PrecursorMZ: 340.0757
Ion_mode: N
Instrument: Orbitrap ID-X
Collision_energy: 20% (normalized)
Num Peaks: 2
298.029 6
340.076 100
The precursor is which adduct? [M-H]-. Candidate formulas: C12H16ClN7OS (+1.2 ppm), C17H15N3O3S (-1.3 ppm), C14H13F2N3O5 (+1.9 ppm), C11H17ClF5NO3 (+3.7 ppm); 43 CHNOPSFCl formulas within 5 ppm. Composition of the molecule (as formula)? C17H15N3O3S. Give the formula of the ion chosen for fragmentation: C17H14N3O3S-. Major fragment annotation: 298.029 C14H8N3O3S-. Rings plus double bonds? 12. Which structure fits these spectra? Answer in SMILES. CC(C)OC(=O)c1ccc2nc(NC(=O)c3cccnc3)sc2c1.
